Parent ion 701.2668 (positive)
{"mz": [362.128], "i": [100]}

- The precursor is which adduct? [2M+Na]+
- Monoisotopic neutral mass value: 339.1383
- Composition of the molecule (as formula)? C19H18FN3O2
- MS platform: Bruker timsTOF Pro 2
- Collision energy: 40 eV
- Collision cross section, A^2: 271.4
